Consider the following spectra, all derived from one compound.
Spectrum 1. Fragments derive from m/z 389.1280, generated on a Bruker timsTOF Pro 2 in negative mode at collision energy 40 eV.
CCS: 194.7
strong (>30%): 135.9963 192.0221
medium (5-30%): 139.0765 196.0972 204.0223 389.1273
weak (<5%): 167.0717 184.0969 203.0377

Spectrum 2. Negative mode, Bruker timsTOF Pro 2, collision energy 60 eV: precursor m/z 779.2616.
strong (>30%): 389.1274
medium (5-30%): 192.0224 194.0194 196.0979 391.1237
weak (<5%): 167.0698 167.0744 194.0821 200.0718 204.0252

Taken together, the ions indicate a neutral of 390.1353 from 389.1280 as [M-H]-; 390.1344 from 779.2616 as [2M-H]-.
Formula	C20H23ClN2O4
Fragments	from the [M-H]- precursor, 204.0223 C11H7ClNO-, 196.0972 C10H14NO3-, 192.0221 C10H7ClNO-, 167.0717 C9H11O3-, 139.0765 C8H11O2-
Name	4-[({[5-(4-chlorophenyl)-4-methyl-1,3-oxazol-2-yl]methyl}carbamoyl)methyl]cyclohexane-1-carboxylic acid
Smiles	Cc1nc(CNC(=O)CC2CCC(C(=O)O)CC2)oc1-c1ccc(Cl)cc1
